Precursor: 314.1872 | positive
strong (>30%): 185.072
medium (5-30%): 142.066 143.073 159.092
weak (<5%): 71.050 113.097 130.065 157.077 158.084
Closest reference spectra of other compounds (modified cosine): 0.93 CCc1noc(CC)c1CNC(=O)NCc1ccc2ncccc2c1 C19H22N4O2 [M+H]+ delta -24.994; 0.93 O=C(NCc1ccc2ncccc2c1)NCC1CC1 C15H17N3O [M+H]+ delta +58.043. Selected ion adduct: [M+H]+. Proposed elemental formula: C18H23N3O2. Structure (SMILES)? CCC(NC(=O)NCc1ccc2ncccc2c1)C1CCCO1. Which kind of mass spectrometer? Bruker timsTOF Pro 2. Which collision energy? 40 eV. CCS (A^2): 183.5.
